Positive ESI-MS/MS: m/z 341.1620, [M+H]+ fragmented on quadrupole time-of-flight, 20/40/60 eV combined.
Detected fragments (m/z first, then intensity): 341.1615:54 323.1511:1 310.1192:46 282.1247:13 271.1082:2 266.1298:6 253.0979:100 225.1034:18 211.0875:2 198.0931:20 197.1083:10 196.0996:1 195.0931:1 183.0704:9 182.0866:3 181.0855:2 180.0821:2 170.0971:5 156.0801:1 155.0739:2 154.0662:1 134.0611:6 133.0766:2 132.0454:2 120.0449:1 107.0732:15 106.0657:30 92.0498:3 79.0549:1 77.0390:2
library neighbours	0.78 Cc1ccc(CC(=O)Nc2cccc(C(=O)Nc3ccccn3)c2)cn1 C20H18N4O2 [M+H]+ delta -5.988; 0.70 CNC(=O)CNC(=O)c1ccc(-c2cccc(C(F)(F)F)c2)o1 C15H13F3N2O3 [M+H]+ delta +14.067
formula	C18H20N4O3
precursor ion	C18H21N4O3+
fragments	310.1192 C17H16N3O3+, 253.0979 C15H13N2O2+, 225.1034 C14H13N2O+, 107.0732 C7H9N+, 106.0657 C7H8N+
smiles	CNC(=O)CNC(=O)c1cccc(NC(=O)Cc2ccc(C)nc2)c1
